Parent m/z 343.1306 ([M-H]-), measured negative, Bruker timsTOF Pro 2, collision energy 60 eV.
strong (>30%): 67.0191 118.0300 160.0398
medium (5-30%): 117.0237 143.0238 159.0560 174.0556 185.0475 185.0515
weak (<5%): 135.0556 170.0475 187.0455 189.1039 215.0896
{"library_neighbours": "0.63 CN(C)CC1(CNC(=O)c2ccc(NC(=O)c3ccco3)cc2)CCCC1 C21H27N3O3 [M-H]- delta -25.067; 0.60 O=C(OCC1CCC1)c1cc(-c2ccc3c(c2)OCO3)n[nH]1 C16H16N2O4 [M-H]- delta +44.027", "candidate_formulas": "C18H20N2O5 (+1.9 ppm), C12H22F2N2O7 (-4.7 ppm), C15H30ClFOS2 (-9.3 ppm); 70 CHNOPSFCl formulas within 10 ppm", "formula": "C18H20N2O5", "smiles": "CCC(C)(NC(=O)c1cccc(NC(=O)c2ccco2)c1)C(=O)OC"}
